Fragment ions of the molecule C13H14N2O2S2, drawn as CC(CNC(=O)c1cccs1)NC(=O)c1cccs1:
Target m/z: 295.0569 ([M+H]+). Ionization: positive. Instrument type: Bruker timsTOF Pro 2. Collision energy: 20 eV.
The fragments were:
110.990,63 (C5H3OS+) | 112.986,4 | 167.064,100 (C8H11N2S+) | 168.048,72 (C8H10NOS+) | 170.044,3 | 211.054,3 (C9H11N2O2S+) | 277.046,8 (C13H13N2OS2+) | 295.058,15 (C13H15N2O2S2+)
Ion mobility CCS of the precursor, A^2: 166.8
